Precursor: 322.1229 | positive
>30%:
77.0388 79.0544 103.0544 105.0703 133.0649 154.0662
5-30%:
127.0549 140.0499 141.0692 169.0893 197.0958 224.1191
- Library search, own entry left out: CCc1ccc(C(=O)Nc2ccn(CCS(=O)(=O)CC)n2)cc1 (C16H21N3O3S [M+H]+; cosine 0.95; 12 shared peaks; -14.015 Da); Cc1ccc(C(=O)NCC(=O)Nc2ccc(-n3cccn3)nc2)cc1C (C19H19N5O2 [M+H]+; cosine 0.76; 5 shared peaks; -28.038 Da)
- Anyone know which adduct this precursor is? [M+H]+
- Neutral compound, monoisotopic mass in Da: 321.1147
- Formula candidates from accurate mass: C15H19N3O3S (+2.8 ppm), C14H24ClNO3S (-2.9 ppm), C11H18F2N5O2P (-3.1 ppm), C12H23ClF3NOS (+4.8 ppm), C14H22Cl2FN3 (-5.8 ppm); 53 CHNOPSFCl formulas within 10 ppm
- Formula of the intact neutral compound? C15H19N3O3S
- Are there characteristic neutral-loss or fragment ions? 77.0388 = phenyl
- Which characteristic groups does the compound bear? amide, sulfone, benzene ring, pyrazole
- Assigned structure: CCc1ccc(C(=O)Nc2ccn(CCS(C)(=O)=O)n2)cc1
- Instrument: Bruker timsTOF Pro 2
- Energy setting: 60 eV
- Collision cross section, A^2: 178.7
